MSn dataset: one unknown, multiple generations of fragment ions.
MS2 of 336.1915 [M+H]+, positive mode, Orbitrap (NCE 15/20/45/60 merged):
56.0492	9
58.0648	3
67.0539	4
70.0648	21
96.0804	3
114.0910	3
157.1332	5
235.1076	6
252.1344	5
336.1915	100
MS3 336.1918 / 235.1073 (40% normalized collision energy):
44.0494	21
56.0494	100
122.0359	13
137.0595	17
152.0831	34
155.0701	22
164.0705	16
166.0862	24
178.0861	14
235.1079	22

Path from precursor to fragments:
C17H26N3O4+, minus C5H11NO gives C12H15N2O3+
- Elemental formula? C17H25N3O4
- Structure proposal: COc1cc(NC(=O)NC2CN(C3CCOCC3)C2)cc(OC)c1
